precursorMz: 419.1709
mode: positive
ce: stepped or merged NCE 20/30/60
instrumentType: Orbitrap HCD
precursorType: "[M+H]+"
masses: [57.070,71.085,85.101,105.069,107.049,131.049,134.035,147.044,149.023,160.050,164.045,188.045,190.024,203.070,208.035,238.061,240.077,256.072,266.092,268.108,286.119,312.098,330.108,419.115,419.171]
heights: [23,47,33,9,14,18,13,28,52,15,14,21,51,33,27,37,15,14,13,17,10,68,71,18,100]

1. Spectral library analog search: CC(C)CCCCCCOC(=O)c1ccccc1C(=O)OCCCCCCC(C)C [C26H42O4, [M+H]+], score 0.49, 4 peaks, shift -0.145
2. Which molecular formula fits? C23H22N4O4
3. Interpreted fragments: 312.098 C16H14N3O4+, 238.061 C13H8N3O2+, 190.024 C8H4N3O3+
4. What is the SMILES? CCOc1ccccc1C1C=C(C(=O)O)Nc2c(C(=O)Nc3cccc(C)c3)cnn21
